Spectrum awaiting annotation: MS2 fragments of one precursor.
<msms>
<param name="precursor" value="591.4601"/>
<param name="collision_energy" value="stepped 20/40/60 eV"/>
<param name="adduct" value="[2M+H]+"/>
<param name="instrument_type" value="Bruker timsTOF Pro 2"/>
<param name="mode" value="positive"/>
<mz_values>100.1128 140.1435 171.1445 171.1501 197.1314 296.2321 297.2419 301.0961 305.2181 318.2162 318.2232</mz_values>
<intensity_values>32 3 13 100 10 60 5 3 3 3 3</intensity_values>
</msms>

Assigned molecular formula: C16H29N3O2. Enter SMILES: CC(NC(=O)NC1CCCCC1)C(=O)N1CCCCC1C. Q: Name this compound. 3-cyclohexyl-1-[1-(2-methylpiperidin-1-yl)-1-oxopropan-2-yl]urea.
